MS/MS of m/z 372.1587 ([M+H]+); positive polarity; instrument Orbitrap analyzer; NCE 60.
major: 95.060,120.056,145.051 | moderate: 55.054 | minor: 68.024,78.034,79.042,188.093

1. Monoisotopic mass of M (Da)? 371.1513
2. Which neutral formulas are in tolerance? C19H22ClN5O (+0.4 ppm), C11H23ClF5N5O (+0.8 ppm), C10H26N7O4PS (+2.6 ppm), C18H27Cl2N3O (-4.6 ppm); 40 CHNOPSFCl formulas within 5 ppm
3. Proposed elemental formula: C19H22ClN5O
4. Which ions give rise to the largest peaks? 145.051 C7H5N4+; 120.056 C6H6N3+; 95.060 C5H7N2+; 78.034 C5H4N+; 55.054 C4H7+
5. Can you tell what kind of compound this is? Benzenoids > Phenol ethers
6. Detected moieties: nitrile; guanidine; benzene ring; pyridine; aryl chloride
7. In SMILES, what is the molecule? N#CNC(=NCCCCCCOc1ccc(Cl)cc1)Nc1ccncc1
